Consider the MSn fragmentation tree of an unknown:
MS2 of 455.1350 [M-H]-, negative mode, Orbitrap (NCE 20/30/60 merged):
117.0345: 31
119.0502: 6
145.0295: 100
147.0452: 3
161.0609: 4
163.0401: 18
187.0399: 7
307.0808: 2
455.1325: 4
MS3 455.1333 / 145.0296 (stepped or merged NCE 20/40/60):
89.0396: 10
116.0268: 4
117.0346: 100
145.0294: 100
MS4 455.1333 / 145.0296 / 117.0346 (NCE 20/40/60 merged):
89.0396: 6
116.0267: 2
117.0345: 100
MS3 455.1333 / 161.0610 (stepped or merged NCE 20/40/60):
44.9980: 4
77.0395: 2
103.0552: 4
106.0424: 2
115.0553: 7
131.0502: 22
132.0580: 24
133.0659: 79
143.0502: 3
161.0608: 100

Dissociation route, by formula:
C24H23O9-, minus C15H18O7 gives C9H5O2-, minus CO gives C8H5O-
C24H23O9-, minus C14H14O7 gives C10H9O2-
{"formula": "C24H24O9", "class": "Phenylpropanoids and polyketides > Cinnamic acids and derivatives > Cinnamic acid esters", "smiles": "O=C(C=Cc1ccc(O)cc1)OCC1OC(OC(=O)C=Cc2ccccc2)C(O)C(O)C1O", "name": "1-O-Cinnamoyl-6-O-p-coumaroyl-b-D-glucopyranose"}
